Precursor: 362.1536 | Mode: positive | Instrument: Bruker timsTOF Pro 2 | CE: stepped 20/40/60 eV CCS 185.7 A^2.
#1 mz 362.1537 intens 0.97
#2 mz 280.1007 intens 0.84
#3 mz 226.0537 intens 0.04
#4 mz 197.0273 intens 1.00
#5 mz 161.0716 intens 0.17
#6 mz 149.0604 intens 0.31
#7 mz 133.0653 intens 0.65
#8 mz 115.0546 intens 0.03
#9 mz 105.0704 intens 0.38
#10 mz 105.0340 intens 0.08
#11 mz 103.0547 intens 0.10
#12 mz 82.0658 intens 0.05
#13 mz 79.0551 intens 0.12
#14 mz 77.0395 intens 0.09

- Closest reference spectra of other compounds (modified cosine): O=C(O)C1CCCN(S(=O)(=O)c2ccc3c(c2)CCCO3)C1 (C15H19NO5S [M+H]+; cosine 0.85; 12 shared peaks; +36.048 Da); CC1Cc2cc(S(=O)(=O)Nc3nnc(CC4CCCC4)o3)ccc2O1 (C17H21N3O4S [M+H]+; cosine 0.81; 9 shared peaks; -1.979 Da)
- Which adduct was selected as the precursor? [M+H]+
- What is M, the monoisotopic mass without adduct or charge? 361.1460
- Candidate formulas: C18H23N3O3S (+0.9 ppm), C15H21F2N3O5 (+3.9 ppm), C14H22F2N5O2P (-4.4 ppm), C15H24F5NOS (-9.8 ppm); 77 CHNOPSFCl formulas within 10 ppm
- Molecular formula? C18H23N3O3S
- MS2 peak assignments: 280.1007 C14H18NO3S+, 197.0273 C9H9O3S+, 133.0653 C9H9O+, 105.0704 C8H9+, 79.0551 C6H7+
- Which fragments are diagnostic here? 77.0395 = phenyl
- Connectivity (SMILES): O=S(=O)(c1ccc2c(c1)CCCO2)N1CCCC(n2cc(C)cn2)C1
- Identify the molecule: 1-(3,4-dihydro-2H-1-benzopyran-6-sulfonyl)-3-(4-methyl-1H-pyrazol-1-yl)piperidine
